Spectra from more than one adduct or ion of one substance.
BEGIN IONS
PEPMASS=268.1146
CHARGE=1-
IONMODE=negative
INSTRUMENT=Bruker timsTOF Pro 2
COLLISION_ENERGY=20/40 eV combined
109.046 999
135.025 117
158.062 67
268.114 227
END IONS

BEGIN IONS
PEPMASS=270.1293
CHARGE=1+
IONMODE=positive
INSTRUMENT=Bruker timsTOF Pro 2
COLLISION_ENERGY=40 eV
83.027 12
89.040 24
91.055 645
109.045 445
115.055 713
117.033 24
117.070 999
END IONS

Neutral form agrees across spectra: 287.1324 from 268.1146 as [M-H-H2O]-; 287.1326 from 270.1293 as [M+H-H2O]+.
1. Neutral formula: C17H18FNO2
2. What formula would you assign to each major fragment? from the [M-H-H2O]- precursor, 158.062 C10H8NO-, 135.025 C8H4FO-, 109.046 C7H6F-
3. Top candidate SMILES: c1ccccc1CC(O)CNC(=O)Cc1ccc(F)cc1
4. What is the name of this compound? 2-(4-fluorophenyl)-N-(2-hydroxy-3-phenylpropyl)acetamide
